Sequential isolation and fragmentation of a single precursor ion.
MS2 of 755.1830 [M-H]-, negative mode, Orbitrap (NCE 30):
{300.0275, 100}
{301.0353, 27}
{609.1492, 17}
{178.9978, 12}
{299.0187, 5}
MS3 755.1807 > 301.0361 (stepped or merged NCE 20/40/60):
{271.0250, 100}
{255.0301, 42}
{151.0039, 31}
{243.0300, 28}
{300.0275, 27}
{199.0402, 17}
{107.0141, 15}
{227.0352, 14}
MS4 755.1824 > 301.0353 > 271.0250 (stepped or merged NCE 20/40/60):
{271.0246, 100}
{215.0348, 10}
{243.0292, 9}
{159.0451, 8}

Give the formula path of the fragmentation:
C36H35O18- -(C21H26O11)-> C15H9O7- -(CH2O)-> C14H7O6-
Formula: C36H36O18
Class: Phenylpropanoids and polyketides > Flavonoids
Name: Quercetin 3-O-[2''-O-(6'''-O-p-coumaroyl)-b-D-glucopyranosyl]-a-L-rhamnopyranoside
Smiles: CC1OC(Oc2c(-c3ccc(O)c(O)c3)oc3cc(O)cc(O)c3c2=O)C(OC2OC(COC(=O)C=Cc3ccc(O)cc3)C(O)C(O)C2O)C(O)C1O
Main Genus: Ginkgo
